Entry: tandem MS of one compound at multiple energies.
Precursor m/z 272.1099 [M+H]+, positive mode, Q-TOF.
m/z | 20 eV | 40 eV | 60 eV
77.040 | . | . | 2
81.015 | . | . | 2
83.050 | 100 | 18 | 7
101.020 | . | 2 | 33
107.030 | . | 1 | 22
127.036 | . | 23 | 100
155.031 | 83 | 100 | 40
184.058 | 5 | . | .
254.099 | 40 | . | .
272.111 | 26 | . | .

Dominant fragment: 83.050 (C5H7O+) at low energy, 127.036 (C7H5F2+) at high energy.
Peak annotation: 254.099 C13H14F2NO2+; 155.031 C8H5F2O+; 127.036 C7H5F2+; 83.050 C5H7O+. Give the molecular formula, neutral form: C13H15F2NO3. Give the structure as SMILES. Cc1cc(C(=O)NCC2(O)CCOC2)c(F)cc1F. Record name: 2,4-difluoro-N-[(3-hydroxyoxolan-3-yl)methyl]-5-methylbenzamide.
